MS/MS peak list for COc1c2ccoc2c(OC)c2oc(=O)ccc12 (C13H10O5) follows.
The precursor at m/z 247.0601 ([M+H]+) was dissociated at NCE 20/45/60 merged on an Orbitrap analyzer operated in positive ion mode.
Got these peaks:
picco 217.013 int. 100, picco 247.061 int. 78, picco 232.037 int. 25, picco 189.019 int. 25, picco 161.024 int. 15, picco 95.013 int. 8, picco 159.007 int. 5, picco 105.034 int. 4, picco 133.029 int. 4, picco 187.002 int. 4
